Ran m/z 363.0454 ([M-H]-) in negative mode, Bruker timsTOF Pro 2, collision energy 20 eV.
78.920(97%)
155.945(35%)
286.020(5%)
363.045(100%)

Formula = C15H17BrN4O2
Fragments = 155.945 C5H3BrN-, 78.920 Br-
Smiles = Cn1nccc1C1OCCC1CNC(=O)c1ccncc1Br
